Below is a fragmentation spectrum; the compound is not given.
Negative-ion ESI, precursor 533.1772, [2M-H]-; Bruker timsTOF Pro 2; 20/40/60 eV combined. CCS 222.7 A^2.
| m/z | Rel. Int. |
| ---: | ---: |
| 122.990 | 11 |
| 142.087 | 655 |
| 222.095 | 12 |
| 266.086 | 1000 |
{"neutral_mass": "267.0929", "precursor_ion": "C26H33N2O6S2-", "fragments": "266.086 C13H16NO3S-, 142.087 C7H12NO2-", "formula": "C13H17NO3S", "groups": "carboxylic acid, amide, pyrrolidine, thiophene", "smiles": "O=C(O)CCC1CCN(C(=O)Cc2ccsc2)C1"}
